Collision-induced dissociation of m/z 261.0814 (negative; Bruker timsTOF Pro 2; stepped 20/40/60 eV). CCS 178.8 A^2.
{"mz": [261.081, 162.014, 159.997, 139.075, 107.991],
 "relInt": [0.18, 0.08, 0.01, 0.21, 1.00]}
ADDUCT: [M-H]-
NEUTRAL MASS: 262.0888
FORMULA: C12H14N4OS
FRAGMENTS: 162.014 C7H4N3S-; 139.075 C6H9N3O-; 107.991 C5H2NS-
GROUPS: nitrile; thiophene
SMILES: CC(C)(C)c1nnc(NCc2cc(C#N)cs2)o1
